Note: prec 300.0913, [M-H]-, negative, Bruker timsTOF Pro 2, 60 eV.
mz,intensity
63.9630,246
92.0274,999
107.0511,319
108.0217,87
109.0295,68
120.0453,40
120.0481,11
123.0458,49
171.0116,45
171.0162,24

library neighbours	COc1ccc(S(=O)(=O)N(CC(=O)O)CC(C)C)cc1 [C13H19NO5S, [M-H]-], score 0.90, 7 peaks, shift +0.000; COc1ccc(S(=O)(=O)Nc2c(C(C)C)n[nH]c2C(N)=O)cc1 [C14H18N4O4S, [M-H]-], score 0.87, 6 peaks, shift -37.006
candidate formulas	C13H19NO5S (+0.6 ppm), C9H18F2N3O4P (-5.7 ppm), C10H18ClF2N3O3 (-6.3 ppm), C9H10F3N9 (-8.5 ppm); 39 CHNOPSFCl formulas within 10 ppm
formula	C13H19NO5S
fragments	171.0116 C7H7O3S-, 107.0511 C7H7O-, 92.0274 C6H4O-, 63.9630 O2S-
smiles	COc1cccc(S(=O)(=O)N(CC(=O)O)CC(C)C)c1
